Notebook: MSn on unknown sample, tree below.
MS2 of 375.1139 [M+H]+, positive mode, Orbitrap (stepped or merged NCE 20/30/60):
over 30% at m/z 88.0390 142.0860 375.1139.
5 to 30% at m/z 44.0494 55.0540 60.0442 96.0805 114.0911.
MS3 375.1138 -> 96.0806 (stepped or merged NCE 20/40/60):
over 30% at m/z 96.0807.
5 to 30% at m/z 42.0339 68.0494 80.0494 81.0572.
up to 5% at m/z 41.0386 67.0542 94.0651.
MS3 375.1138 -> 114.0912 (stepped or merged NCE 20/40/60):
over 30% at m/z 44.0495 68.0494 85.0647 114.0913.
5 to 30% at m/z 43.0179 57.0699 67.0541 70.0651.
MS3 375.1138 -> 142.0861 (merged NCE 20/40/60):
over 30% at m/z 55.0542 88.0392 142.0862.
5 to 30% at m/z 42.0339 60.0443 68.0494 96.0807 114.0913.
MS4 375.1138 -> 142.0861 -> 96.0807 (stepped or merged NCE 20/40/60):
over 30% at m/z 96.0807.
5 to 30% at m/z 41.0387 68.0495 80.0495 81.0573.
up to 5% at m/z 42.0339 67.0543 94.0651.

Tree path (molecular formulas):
C16H24ClN2O4S+ -(C10H14ClNO4S)-> C6H10N+
C16H24ClN2O4S+ -(C10H12ClNO3S)-> C6H12NO+
C16H24ClN2O4S+ -(C9H12ClNO2S)-> C7H12NO2+ -(CH2O2)-> C6H10N+
{"formula": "C16H23ClN2O4S", "smiles": "CC(C)c1ccc(Cl)c(S(=O)(=O)NC2CCN(CC(=O)O)CC2)c1"}
